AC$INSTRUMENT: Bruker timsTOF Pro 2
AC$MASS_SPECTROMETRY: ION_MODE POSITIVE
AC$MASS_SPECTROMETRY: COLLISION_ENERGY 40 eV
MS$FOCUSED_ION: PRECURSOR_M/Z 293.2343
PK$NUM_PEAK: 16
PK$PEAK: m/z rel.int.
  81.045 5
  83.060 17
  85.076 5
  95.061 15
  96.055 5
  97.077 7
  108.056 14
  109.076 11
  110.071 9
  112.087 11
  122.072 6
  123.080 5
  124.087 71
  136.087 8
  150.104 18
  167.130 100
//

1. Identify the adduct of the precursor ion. [M+H]+
2. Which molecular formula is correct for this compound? C16H28N4O
3. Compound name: 1-[4-(1-methyl-1H-pyrazol-4-yl)piperazin-1-yl]-2-(propan-2-yl)pentan-1-one
4. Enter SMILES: CCCC(C(=O)N1CCN(c2cnn(C)c2)CC1)C(C)C
